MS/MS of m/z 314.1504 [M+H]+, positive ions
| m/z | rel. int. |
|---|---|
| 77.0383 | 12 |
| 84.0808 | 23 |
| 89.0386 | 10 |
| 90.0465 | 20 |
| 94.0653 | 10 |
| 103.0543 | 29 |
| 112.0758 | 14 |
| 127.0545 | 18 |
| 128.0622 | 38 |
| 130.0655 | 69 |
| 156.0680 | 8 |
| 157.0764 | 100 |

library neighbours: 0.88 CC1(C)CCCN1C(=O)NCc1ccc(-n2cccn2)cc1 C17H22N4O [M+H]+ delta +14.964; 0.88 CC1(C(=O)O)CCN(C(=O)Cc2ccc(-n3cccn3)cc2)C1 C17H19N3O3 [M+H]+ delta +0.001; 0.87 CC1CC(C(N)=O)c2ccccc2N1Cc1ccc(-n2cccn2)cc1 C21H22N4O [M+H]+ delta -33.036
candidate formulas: C17H19N3O3 (+1.5 ppm), C15H21F2N3S (+2.2 ppm), C13H23F3NO2P (+4.1 ppm), C11H20N7O2P (+4.8 ppm), C12H19F4N3O2 (+5.7 ppm); 34 CHNOPSFCl formulas within 10 ppm
formula: C17H19N3O3
smiles: O=C(O)C1CCN(C(=O)Cc2ccc(-n3cccn3)cc2)CC1
instrument: Bruker timsTOF Pro 2
collision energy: 60 eV
ccs: 165.5
